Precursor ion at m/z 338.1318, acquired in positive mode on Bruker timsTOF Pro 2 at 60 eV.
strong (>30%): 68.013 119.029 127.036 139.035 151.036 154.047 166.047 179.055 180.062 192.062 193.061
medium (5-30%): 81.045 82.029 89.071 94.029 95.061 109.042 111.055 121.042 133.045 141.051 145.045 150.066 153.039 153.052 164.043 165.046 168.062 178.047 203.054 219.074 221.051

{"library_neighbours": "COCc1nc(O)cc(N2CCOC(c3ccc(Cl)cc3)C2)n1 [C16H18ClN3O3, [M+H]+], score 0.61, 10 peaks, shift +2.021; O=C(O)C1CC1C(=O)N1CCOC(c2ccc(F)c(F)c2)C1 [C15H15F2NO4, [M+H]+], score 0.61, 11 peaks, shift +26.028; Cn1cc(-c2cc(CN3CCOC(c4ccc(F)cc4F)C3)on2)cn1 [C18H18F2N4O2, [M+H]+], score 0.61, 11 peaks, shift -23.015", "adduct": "[M+H]+", "neutral_mass": "337.1238", "formula": "C16H17F2N3O3", "fragments": "151.036 C9H5F2+, 139.035 C8H5F2+, 127.036 C7H5F2+", "groups": "methoxy; benzene ring; morpholine; pyrimidine; aryl fluoride", "smiles": "COCc1nc(O)cc(N2CCOC(c3ccc(F)c(F)c3)C2)n1"}
